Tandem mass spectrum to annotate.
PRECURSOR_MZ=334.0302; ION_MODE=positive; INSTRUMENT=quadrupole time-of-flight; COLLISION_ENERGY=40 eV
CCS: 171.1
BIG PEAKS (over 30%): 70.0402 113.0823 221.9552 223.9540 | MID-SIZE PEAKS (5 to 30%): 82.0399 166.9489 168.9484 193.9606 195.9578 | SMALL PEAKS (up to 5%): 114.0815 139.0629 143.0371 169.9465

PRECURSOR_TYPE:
[M+H]+
Elemental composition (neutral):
C13H12BrN5O
Structure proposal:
CN(Cc1nnc[nH]1)C(=O)c1cc2cc(Br)ccc2[nH]1
